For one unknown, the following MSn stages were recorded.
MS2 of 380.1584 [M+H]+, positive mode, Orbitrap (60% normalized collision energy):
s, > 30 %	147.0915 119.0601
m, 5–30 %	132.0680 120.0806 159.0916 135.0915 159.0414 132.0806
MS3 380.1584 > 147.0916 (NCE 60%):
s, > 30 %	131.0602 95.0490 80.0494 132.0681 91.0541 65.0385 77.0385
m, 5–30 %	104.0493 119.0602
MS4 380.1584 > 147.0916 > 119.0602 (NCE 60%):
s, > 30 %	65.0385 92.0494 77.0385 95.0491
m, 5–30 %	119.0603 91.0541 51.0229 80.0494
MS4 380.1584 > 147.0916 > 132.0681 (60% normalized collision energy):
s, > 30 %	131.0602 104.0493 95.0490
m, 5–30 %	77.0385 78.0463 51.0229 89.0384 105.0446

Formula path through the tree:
C19H21F3N3O2+ -(C10H10F3NO2)-> C9H11N2+ -(C2H4)-> C7H7N2+
C19H21F3N3O2+ -(C10H10F3NO2)-> C9H11N2+ -(CH3)-> C8H8N2+
Formula	C19H20F3N3O2
Smiles	O=C(Cc1ccc(C(F)(F)F)cc1)N1CCc2[nH]cnc2C12CCOCC2
